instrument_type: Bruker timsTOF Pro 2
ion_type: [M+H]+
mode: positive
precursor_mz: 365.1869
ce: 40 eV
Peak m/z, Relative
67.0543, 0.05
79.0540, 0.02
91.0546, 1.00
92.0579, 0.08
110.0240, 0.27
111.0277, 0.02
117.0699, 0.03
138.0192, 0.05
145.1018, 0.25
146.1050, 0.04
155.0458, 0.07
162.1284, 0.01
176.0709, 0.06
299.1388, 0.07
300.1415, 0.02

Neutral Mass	364.1787
Precursor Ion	C22H25N2O3+
Fragments	299.1388 C17H19N2O3+; 176.0709 C10H10NO2+; 155.0458 C6H7N2O3+; 145.1018 C11H13+; 138.0192 C6H4NO3+; 110.0240 C5H4NO2+; 91.0546 C7H7+; 67.0543 C5H7+
Formula	C22H24N2O3
Smiles	O=C(CN1C(=O)C2C3C=CC(C3)C2C1=O)NCC1(c2ccccc2)CCC1
